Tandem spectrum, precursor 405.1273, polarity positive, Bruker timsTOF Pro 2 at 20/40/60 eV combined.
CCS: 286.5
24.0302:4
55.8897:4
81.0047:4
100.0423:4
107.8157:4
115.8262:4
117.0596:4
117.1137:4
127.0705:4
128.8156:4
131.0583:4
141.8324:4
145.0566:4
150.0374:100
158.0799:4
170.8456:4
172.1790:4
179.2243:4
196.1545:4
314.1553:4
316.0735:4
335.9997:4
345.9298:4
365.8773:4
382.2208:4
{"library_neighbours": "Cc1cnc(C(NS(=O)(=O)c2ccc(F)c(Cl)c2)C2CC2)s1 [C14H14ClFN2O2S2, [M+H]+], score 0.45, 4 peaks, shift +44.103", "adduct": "[M+H]+", "formula": "C23H20N2O3S", "precursor_ion": "C23H21N2O3S+", "fragments": "150.0374 C8H8NS+", "smiles": "O=C(CN1C(=O)CSc2ccccc21)Nc1ccc(OCc2ccccc2)cc1"}
